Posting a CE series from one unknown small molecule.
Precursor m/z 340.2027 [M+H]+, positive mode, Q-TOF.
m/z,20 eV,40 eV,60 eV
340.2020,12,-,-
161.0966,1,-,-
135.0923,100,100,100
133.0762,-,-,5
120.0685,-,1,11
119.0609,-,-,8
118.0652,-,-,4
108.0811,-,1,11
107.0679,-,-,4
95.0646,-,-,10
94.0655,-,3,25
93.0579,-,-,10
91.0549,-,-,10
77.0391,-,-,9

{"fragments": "135.0923 C8H11N2+, 120.0685 C7H8N2+, 108.0811 C7H10N+, 94.0655 C6H8N+, 93.0579 C6H7N+, 91.0549 C7H7+", "formula": "C20H25N3O2", "smiles": "Cn1ncc2c1CCCC2NC(=O)C1(c2ccccc2)CCOCC1"}
